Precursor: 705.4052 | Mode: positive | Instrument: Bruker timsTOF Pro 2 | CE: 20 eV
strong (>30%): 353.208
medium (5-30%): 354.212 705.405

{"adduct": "[2M+H]+", "formula": "C18H28N2O5", "fragments": "353.208 C18H29N2O5+"}
